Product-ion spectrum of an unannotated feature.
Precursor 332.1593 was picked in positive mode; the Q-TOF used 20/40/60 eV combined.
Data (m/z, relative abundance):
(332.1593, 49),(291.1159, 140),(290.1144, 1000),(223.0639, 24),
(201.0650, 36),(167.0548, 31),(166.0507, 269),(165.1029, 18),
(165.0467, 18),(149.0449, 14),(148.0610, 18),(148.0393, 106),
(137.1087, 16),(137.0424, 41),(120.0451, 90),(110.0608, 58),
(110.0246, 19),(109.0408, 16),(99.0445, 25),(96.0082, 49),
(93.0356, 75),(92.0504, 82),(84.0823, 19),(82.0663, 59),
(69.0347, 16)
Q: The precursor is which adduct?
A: [M+H]+
Q: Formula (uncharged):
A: C17H21N3O4
Q: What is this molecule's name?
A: 6-(4-cyclopropanecarbonyl-2,2-dimethylpiperazine-1-carbonyl)pyridine-3-carboxylic acid
Q: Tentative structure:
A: CC1(C)CN(C(=O)C2CC2)CCN1C(=O)c1ccc(C(=O)O)cn1
